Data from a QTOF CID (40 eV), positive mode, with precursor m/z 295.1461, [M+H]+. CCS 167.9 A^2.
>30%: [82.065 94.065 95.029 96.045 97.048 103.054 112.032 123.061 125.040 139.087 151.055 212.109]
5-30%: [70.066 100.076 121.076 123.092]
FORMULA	C15H19FN2O3
GROUPS	alcohol; tertiary amine; benzene ring; aryl fluoride
SMILES	Cc1cc(CN(C)CC(O)COc2ccc(F)cc2)no1
